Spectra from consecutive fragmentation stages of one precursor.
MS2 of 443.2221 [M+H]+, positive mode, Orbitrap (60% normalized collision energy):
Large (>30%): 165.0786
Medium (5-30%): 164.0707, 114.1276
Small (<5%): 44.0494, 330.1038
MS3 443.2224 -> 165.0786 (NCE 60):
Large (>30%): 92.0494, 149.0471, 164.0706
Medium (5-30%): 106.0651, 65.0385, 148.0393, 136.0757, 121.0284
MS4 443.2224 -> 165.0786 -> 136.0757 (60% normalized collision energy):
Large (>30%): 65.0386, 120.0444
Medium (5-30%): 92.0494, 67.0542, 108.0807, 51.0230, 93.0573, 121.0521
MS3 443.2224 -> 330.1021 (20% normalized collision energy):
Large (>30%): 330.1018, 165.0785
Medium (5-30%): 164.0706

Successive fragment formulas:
C22H31N6O2S+ -(C13H20N5S)-> C9H11NO2+ -(CHO)-> C8H10NO+
C22H31N6O2S+ -(C7H15N)-> C15H16N5O2S+
formula: C22H30N6O2S
smiles: CN(C)c1cc2c(cc1Sc1nc3c(N)nccc3n1CCNCC(C)(C)C)OCO2
